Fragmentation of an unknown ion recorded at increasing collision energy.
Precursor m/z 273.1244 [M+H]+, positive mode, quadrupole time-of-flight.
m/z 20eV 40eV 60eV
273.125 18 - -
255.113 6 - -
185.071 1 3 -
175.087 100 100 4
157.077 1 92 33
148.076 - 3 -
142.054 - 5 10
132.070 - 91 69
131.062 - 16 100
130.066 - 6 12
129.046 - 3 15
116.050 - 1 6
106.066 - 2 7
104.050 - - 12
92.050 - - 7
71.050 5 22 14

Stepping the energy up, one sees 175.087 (C10H11N2O+) lose its lead to 131.062 (C8H7N2+).
What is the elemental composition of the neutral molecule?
C15H16N2O3
Give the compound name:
(2R)-N-[2-(5-methyl-1,3-oxazol-2-yl)phenyl]oxolane-2-carboxamide
Tentative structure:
Cc1cnc(-c2ccccc2NC(=O)C2CCCO2)o1
